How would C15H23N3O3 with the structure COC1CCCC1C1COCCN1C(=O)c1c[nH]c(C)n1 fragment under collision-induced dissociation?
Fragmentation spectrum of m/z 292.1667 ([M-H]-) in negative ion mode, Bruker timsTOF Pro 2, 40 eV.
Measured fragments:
> 30 %: [125.036 81.047 [C4H5N2-]]
5–30 %: [168.078 [C7H10N3O2-] 150.068 [C7H8N3O-]]
≤ 5 %: [108.034 [C5H4N2O-] 80.037]
